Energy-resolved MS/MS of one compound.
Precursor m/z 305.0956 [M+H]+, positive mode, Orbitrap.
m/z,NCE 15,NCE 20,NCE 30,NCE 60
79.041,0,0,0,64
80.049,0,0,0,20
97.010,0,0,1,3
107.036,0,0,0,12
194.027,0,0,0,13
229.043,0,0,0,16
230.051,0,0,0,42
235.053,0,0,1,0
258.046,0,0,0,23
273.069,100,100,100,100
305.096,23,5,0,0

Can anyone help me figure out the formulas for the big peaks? 273.069 C14H13N2O2S+, 258.046 C13H10N2O2S+, 230.051 C12H10N2OS+, 229.043 C12H9N2OS+, 194.027 C9H8NO2S+, 107.036 C6H5NO+, 80.049 C5H6N+, 79.041 C5H5N+
Based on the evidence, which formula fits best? C15H16N2O3S
Any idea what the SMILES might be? CCc1c(C)sc(NC(=O)c2ccncc2)c1C(=O)OC
